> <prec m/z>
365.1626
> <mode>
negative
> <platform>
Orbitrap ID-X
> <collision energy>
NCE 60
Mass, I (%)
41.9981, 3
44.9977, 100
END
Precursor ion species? [M+HCOO]-. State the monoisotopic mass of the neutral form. 320.1637. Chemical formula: C19H20N4O. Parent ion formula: C20H21N4O3-. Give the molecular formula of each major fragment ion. 41.9981 CNO-. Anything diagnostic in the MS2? 41.9981 = cyanate. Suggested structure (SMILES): O=C(NCc1cccc2ccccc12)NC1CCn2nccc2C1.
